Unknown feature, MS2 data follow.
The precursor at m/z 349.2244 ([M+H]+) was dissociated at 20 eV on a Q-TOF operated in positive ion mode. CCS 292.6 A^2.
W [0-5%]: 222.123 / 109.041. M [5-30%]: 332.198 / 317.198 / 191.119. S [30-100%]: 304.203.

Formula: C18H28N4O3
Smiles: COCC1(C(N)=O)CCCN1C(=O)c1cc(C)n(C2CCCCC2)n1
Name: 1-(1-cyclohexyl-5-methyl-1H-pyrazole-3-carbonyl)-2-(methoxymethyl)pyrrolidine-2-carboxamide
